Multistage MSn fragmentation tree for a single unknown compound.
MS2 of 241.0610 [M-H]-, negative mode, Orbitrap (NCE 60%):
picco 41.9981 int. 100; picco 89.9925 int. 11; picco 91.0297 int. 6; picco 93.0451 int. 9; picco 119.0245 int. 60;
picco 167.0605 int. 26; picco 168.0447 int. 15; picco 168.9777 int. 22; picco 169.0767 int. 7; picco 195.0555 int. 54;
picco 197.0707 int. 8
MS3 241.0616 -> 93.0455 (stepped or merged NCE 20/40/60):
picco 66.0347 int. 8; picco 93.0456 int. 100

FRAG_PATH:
C13H9N2O3- -(C8H4O3)-> C5H5N2-
Question: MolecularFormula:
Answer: C13H10N2O3
Question: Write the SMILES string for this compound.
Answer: O=C(Nc1cnccc1C(=O)O)c1ccccc1
